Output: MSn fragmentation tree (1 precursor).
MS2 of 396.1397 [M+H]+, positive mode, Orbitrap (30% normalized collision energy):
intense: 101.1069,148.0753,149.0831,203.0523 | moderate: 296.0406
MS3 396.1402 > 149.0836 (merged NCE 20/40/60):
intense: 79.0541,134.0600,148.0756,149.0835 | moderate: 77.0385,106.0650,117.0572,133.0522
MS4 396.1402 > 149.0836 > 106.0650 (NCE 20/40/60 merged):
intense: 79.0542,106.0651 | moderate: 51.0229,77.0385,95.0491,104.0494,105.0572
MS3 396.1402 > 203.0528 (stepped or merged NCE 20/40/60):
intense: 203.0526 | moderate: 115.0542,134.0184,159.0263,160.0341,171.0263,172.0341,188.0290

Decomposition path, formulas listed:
C18H26N3O3S2+ -(C9H15N2O2S2)-> C9H11NO+ -(C2H3O)-> C7H8N+
1. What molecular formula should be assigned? C18H25N3O3S2
2. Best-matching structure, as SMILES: COc1ccc(C(CNS(=O)(=O)c2cccs2)N2CCN(C)CC2)cc1
